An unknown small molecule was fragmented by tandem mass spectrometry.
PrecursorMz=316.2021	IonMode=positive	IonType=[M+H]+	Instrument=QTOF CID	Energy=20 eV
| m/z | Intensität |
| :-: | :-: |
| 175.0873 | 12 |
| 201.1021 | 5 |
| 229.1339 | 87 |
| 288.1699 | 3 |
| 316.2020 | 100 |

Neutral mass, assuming [M+H]+: 316.2021 - 1.0073 = 315.1948 Da.
Formula: C18H25N3O2, +0.5 ppm, RDBE 8 (one of 18 candidates at 10 ppm).
What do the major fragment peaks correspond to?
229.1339 C14H17N2O+, loss of morpholine (C4H9NO)
201.1021 C12H13N2O+, loss of C6H13NO
175.0873 C10H11N2O+, loss of C8H15NO
Possible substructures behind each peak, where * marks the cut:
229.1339 *C1CCN(CCOc2ccccc2C#N)C1C
201.1021 *CN(CCOc1ccccc1C#N)C(*)C
175.0873 *CN(*)CCOc1ccccc1C#N
These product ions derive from CC1C(N2CCOCC2)CCN1CCOc1ccccc1C#N, molecular formula C18H25N3O2.
